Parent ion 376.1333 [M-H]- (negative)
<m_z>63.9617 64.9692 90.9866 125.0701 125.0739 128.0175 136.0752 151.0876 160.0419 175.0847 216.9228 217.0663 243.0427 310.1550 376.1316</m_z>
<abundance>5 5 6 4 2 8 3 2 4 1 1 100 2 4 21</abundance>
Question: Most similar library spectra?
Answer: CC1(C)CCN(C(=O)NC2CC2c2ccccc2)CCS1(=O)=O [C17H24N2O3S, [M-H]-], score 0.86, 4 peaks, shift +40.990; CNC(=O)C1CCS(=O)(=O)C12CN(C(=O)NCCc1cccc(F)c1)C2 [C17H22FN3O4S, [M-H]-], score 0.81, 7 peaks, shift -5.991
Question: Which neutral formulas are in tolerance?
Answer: C18H23N3O4S (-0.9 ppm), C12H28ClN3O6S (+4.9 ppm), C17H28ClNO4S (-5.8 ppm), C13H29FNO6PS (-8.3 ppm); 99 CHNOPSFCl formulas within 10 ppm
Question: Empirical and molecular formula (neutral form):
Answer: C18H23N3O4S
Question: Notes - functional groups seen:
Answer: amide; sulfone; urea; benzene ring
Question: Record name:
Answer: N2-(2,3-dihydro-1H-inden-2-yl)-N8-methyl-5,5-dioxo-5lambda6-thia-2-azaspiro[3.4]octane-2,8-dicarboxamide
Question: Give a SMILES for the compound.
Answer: CNC(=O)C1CCS(=O)(=O)C12CN(C(=O)NC1Cc3ccccc3C1)C2
Question: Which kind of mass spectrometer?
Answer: Bruker timsTOF Pro 2
Question: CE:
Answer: 20/40/60 eV combined
Question: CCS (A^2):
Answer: 189.7
